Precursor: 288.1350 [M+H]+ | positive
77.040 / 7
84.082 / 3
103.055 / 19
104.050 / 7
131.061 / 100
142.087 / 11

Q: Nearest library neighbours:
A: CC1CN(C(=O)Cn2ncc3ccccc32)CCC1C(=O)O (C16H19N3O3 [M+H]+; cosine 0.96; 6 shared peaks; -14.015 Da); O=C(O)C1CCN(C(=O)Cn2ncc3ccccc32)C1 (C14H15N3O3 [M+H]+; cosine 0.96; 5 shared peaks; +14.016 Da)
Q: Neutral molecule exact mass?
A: 287.1270
Q: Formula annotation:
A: C15H17N3O3
Q: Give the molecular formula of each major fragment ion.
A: 142.087 C7H12NO2+, 131.061 C8H7N2+, 104.050 C7H6N+, 77.040 C6H5+
Q: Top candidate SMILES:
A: c1nn(CC(=O)N2CCC(C)(C(=O)O)C2)c2ccccc12
Q: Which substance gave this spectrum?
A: 1-[2-(1H-indazol-1-yl)acetyl]-3-methylpyrrolidine-3-carboxylic acid
Q: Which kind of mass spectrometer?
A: Bruker timsTOF Pro 2
Q: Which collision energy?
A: 40 eV
Q: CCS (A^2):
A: 165.3
